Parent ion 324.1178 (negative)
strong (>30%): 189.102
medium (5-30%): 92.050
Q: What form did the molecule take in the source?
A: [M-H]-
Q: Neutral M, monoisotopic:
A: 325.1249
Q: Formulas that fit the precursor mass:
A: C18H19N3OS (+0.6 ppm), C16H21FNO3P (+2.4 ppm), C23H16FN (-4.9 ppm); 22 CHNOPSFCl formulas within 5 ppm
Q: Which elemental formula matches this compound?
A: C18H19N3OS
Q: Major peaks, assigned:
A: 189.102 C11H13N2O-; 92.050 C6H6N-
Q: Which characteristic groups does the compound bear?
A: amide; aniline nitrogen; benzene ring; pyrrolidine
Q: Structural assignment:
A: O=C(c1ccc(NC(=S)Nc2ccccc2)cc1)N1CCCC1
Q: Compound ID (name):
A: N-phenyl-N'-[4-(1-pyrrolidinylcarbonyl)phenyl]thiourea
Q: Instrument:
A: Orbitrap ID-X
Q: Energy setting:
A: NCE 60
